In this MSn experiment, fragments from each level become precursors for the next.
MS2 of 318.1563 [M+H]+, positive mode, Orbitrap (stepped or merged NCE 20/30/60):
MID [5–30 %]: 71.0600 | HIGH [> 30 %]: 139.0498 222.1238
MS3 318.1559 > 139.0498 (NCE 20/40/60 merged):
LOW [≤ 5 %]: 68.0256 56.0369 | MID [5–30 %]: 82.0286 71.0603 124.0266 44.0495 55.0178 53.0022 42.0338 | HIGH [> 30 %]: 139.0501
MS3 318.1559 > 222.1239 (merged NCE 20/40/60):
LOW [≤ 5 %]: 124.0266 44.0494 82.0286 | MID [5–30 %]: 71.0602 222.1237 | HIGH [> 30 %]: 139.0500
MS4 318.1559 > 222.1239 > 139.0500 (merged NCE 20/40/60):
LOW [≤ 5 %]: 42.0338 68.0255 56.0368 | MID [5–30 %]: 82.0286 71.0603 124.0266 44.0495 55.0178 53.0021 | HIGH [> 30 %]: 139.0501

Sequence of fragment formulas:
C15H20N5O3+ -(C9H13N3O)-> C6H7N2O2+
C15H20N5O3+ -(C4H4N2O)-> C11H16N3O2+ -(C5H9N)-> C6H7N2O2+
FORMULA: C15H19N5O3
SMILES: COc1nn(C)cc1C(=O)N1CCCC(Oc2ccncn2)C1
